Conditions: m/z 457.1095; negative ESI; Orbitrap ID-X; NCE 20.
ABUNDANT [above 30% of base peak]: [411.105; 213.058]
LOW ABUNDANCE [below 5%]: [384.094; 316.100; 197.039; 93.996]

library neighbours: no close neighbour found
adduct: [M+HCOO]-
candidate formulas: C14H24ClF3O8 (+0.3 ppm), C19H17FN6O2S (-1.2 ppm), C21H21ClN4OS (-2.8 ppm), C11H26Cl2N4O8 (-3.6 ppm), C13H28Cl2FN2O5P (+3.9 ppm); 113 CHNOPSFCl formulas within 5 ppm
formula: C19H17FN6O2S
groups: sulfonamide; benzene ring; aryl fluoride
smiles: CNS(=O)(=O)c1ccc(CNc2ccc3nnc(-c4ccccc4F)n3n2)cc1
